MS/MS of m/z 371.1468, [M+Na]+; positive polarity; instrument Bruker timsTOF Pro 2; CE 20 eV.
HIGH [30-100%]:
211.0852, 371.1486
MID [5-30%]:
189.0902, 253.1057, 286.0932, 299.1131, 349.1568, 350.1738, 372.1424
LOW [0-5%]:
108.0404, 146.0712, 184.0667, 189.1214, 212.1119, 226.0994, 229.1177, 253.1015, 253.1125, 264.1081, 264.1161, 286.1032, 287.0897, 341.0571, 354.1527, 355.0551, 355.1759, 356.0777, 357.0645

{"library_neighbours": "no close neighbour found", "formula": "C20H20N4O2", "smiles": "O=C1CCCN1c1ccc(NCc2noc(Cc3ccccc3)n2)cc1"}
